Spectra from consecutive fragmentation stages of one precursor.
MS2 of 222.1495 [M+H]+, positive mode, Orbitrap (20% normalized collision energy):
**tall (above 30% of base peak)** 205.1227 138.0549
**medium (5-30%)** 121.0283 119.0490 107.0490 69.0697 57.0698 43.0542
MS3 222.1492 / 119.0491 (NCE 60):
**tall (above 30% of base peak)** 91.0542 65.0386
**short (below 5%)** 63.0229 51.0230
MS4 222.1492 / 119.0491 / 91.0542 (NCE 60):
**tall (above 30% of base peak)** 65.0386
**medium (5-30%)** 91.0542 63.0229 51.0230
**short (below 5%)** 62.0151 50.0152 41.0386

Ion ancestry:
C13H20NO2+, minus C5H13NO gives C8H7O+, minus CO gives C7H7+
{"formula": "C13H19NO2", "smiles": "CCCCCCOc1ccccc1C(N)=O", "name": "exalamide"}
